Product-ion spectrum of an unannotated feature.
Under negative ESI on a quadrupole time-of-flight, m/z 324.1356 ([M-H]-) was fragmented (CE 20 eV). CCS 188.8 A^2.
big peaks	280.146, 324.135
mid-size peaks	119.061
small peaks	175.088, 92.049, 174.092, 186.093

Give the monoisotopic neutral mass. 325.1426
What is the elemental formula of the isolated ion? C18H18N3O3-
Assign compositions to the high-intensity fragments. 280.146 C17H18N3O-, 175.088 C10H11N2O-, 119.061 C7H7N2-
Annotate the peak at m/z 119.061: C7H7N2-
Which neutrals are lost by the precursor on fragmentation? CO2 (carbon dioxide) to 280.146
Neutral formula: C18H19N3O3
Q: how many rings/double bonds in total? 11
Functional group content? carboxylic acid; amide; benzene ring; pyridine; piperidine
Library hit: 6-[3-(phenylcarbamoyl)piperidin-1-yl]pyridine-2-carboxylic acid
Structure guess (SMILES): O=C(O)c1cccc(N2CCCC(C(=O)Nc3ccccc3)C2)n1
